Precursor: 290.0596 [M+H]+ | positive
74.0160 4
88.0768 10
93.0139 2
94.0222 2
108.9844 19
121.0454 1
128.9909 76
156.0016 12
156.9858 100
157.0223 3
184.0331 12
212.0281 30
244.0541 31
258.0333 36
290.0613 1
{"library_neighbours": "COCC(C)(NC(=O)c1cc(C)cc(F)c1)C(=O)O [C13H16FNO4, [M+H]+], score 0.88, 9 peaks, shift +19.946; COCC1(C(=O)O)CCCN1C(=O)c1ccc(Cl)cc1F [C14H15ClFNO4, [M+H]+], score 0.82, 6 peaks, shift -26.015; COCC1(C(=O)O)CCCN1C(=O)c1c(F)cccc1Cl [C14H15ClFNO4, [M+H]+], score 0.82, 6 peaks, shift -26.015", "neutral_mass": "289.0517", "formula": "C12H13ClFNO4", "smiles": "COCC(C)(NC(=O)c1ccc(Cl)c(F)c1)C(=O)O", "name": "2-[(4-chloro-3-fluorophenyl)formamido]-3-methoxy-2-methylpropanoic acid", "instrument": "Bruker timsTOF Pro 2", "collision_energy": "stepped 20/40/60 eV", "ccs": "160.8"}
